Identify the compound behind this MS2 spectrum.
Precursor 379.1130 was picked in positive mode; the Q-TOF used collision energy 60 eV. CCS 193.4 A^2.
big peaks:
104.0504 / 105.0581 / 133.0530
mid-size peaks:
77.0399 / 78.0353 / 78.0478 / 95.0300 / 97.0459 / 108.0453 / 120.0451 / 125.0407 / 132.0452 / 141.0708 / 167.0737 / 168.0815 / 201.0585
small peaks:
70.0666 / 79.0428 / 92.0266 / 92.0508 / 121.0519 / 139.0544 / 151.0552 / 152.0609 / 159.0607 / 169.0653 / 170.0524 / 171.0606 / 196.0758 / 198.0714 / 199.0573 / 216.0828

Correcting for [M+H]+, the parent compound comes out at 379.1130 - 1.0073 = 378.1057 Da.
There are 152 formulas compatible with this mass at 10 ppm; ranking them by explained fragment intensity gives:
C16H13F3N6O2 +1.4 ppm, 100%
C19H15FN6S -1.5 ppm, 100%
C18H19FN2O4S +2.0 ppm, 100%
C20H21Cl2FN2 -2.3 ppm, 100%
Equally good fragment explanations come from C18H19FN2O4S and C16H13F3N6O2. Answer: C18H19FN2O4S, with +2.0 ppm error and RDBE 10.
My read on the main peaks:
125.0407 C7H6FO+, loss of C11H14N2O3S
121.0519 C7H7NO+, loss of C11H13FNO3S
97.0459 C6H6F+, loss of C12H14N2O4S
95.0300 C6H4F+, loss of C12H16N2O4S
70.0666 C4H8N+, loss of C14H12FNO4S; pyrrolinium (proline/pyrrolidine immonium)
Parts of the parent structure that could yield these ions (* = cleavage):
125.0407 *COc1ccccc1F
121.0519 *C(=O)Nc1ccc(*)cc1
97.0459 *c1ccccc1F
95.0300 *c1ccccc1F
Verdict: O=C(COc1ccccc1F)Nc1ccc(S(=O)(=O)N2CCCC2)cc1 (formula C18H19FN2O4S).
